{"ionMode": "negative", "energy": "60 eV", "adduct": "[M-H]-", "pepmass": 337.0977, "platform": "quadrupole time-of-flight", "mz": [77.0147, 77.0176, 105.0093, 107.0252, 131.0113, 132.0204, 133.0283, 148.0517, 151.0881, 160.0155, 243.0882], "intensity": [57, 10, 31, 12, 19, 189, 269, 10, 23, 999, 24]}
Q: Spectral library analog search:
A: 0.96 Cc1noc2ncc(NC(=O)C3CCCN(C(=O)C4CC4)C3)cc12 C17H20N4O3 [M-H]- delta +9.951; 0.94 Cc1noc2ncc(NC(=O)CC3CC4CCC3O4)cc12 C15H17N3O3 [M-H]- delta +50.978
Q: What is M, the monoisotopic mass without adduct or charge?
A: 338.1049
Q: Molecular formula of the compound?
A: C14H18N4O4S
Q: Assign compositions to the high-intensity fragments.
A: 160.0155 C7H2N3O2-, 132.0204 C6H2N3O-
Q: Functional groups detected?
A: amide; sulfonamide; pyridine; piperidine
Q: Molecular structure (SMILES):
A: Cc1noc2ncc(NC(=O)C3CCCN(S(C)(=O)=O)C3)cc12
